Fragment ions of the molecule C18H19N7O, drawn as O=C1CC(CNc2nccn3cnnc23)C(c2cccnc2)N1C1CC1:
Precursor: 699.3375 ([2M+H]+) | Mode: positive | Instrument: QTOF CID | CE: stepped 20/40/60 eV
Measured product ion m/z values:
peak_mz	Relative intensity %
350.173	100
203.118	12
293.115	12
148.062	11
146.061	4
202.073	3
CCS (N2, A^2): 255.0
